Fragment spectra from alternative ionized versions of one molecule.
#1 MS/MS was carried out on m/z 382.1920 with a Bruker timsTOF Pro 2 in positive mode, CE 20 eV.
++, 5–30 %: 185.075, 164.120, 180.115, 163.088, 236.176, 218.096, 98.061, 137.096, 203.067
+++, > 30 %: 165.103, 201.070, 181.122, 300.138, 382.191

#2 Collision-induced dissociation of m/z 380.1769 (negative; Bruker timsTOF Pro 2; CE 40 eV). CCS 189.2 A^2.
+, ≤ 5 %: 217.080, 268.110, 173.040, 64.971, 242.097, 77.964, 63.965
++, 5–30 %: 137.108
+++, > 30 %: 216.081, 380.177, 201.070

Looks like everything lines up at 381.1847 from 382.1920 as [M+H]+, 381.1842 from 380.1769 as [M-H]- neutral.
{"formula": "C17H27N5O3S", "fragments": "from the [M+H]+ precursor, 300.138 C13H22N3O3S+; 185.075 C8H13N2OS+; 180.115 C9H14N3O+; 165.103 C9H13N2O+; 164.120 C9H14N3+", "smiles": "CCc1nn(C)c(CC)c1S(=O)(=O)NC1CCCOC1c1cnn(C)c1"}
